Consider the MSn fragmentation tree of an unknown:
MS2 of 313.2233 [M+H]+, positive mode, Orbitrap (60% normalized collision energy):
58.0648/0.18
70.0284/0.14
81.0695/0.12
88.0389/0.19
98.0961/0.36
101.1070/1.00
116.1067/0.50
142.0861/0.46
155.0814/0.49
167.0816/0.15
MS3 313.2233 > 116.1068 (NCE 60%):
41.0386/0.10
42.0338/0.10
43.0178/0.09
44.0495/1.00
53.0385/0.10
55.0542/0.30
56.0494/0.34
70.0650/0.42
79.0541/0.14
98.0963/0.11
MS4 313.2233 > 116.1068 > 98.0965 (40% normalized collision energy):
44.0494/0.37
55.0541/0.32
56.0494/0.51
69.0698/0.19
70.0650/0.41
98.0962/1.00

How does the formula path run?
C15H29N4O3+ -(C9H15N3O2)-> C6H14NO+ -(H2O)-> C6H12N+
Determine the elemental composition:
C15H28N4O3
Elucidated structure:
CN1CCN(C(=O)CCNC(=O)N2CCCC(CO)C2)CC1
